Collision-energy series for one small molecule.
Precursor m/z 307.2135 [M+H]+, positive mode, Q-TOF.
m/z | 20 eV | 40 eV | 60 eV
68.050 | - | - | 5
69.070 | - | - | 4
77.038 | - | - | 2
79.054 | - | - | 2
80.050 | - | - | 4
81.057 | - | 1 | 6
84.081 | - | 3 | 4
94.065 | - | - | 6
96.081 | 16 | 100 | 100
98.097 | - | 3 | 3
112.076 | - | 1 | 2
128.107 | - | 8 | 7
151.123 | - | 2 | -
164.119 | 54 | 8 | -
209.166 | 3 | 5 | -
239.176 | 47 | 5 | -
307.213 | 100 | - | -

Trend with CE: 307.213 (C16H27N4O2+) dominant early, 96.081 (C6H10N+) dominant late.
Question: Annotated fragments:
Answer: 239.176 C13H23N2O2+, 164.119 C9H14N3+, 96.081 C6H10N+
Question: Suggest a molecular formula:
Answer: C16H26N4O2
Question: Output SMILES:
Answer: C1CC(Cn2cccn2)N(CC(=O)N2CC(C)OC(C)C2)C1
Question: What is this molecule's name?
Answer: 1-(2,6-dimethylmorpholin-4-yl)-2-{2-[(1H-pyrazol-1-yl)methyl]pyrrolidin-1-yl}ethan-1-one
